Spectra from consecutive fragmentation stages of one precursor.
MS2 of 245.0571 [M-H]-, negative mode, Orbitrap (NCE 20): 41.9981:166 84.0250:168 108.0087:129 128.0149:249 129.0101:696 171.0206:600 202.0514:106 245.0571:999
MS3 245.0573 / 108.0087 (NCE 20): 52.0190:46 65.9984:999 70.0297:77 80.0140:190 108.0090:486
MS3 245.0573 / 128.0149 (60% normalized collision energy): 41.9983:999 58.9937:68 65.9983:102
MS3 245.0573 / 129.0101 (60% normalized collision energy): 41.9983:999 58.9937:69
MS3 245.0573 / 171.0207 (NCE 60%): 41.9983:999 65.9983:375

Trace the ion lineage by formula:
C9H10FN2O5-, minus C4H8FNO3 gives C5H2NO2-
C9H10FN2O5-, minus C4H7NO3 gives C5H3FNO2-
C9H10FN2O5-, minus C5H8O3 gives C4H2FN2O2-
C9H10FN2O5-, minus C3H6O2 gives C6H4FN2O3-
Question: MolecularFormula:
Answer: C9H11FN2O5
Question: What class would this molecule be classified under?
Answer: Nucleosides, nucleotides, and analogues > 5-deoxyribonucleosides
Question: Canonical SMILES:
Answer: C1(O)C(O)C(C)OC1n1cc(F)c(=O)[nH]c1=O
Question: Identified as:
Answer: doxifluridine
